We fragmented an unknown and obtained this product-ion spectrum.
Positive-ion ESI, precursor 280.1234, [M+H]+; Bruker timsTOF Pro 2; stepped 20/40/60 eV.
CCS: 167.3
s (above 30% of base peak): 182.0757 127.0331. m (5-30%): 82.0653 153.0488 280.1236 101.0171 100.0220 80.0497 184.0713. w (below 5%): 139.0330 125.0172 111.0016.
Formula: C12H17N5OS
Smiles: CCc1noc(CN2CCN(c3nccs3)CC2)n1
